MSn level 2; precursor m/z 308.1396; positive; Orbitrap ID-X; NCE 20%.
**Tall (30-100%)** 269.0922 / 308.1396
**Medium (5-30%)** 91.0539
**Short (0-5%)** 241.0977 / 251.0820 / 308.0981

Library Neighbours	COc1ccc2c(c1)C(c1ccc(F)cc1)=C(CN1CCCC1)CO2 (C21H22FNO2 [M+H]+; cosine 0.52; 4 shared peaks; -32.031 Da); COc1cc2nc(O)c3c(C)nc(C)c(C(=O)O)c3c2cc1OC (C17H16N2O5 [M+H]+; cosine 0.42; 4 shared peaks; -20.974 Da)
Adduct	[M+H]+
Candidate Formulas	C18H17N3O2 (+0.8 ppm), C11H17N9S (-1.4 ppm), C7H20ClF2N7O2 (-3.9 ppm); 16 CHNOPSFCl formulas within 5 ppm
Formula	C18H17N3O2
Smiles	COc1ccc(-c2c(C(=O)NC3CC3)nc3ccccn23)cc1
